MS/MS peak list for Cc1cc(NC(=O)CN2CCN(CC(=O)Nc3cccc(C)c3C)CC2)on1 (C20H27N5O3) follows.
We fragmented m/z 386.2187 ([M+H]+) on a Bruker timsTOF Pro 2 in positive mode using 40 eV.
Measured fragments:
strong (>30%): 98.0844 [C5H10N2+] 111.0923 [C6H11N2+]
medium (5-30%): 83.0609 [C4H7N2+] 97.0766 [C5H9N2+] 101.1079 [C5H13N2+] 134.0971 [C9H12N+] 139.0874 [C7H11N2O+] 160.0767 [C10H10NO+] 182.0933 [C8H12N3O2+] 186.0923 [C12H12NO+] 237.1356 [C11H17N4O2+] 260.1763 [C15H22N3O+]
weak (<5%): 82.0292 [C4H4NO+] 82.0653 [C5H8N+] 137.0353 [C6H5N2O2+] 154.0989 [C7H12N3O+]
